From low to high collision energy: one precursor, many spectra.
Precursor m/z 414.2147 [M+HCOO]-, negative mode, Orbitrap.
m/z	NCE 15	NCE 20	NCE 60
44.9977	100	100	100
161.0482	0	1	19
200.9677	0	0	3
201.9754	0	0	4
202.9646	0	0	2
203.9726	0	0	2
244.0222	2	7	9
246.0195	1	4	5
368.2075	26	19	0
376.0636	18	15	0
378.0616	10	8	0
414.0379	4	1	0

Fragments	368.2075 C20H26N5O2-, 161.0482 C9H7NO2-
Formula	C20H27N5O2
Smiles	O=C1CCc2cc(OCCCCc3nnnn3C3CCCCC3)ccc2N1
Name	cilostazol
